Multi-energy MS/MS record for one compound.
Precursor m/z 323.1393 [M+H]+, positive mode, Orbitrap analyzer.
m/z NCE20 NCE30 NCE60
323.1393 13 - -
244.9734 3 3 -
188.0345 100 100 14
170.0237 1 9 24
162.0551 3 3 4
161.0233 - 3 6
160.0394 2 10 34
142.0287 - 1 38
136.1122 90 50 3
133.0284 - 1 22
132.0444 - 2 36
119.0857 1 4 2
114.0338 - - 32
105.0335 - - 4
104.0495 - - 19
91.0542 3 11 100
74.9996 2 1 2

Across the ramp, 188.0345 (C10H6NO3+) is the base peak at the low end and 91.0542 (C7H7+) at the high end.
Fragment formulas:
188.0345 C10H6NO3+; 170.0237 C10H4NO2+; 160.0394 C9H6NO2+; 142.0287 C9H4NO+; 136.1122 C9H14N+; 133.0284 C8H5O2+; 132.0444 C8H6NO+; 114.0338 C8H4N+
Provide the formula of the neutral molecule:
C19H18N2O3
Which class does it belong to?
Cinnamic acids and derivatives / Hydroxycinnamic acids and derivatives
Canonical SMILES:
N#CC(=Cc1ccc(O)c(O)c1)C(=O)NCCCc1ccccc1
Compound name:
TYRPHOSTIN AG 555
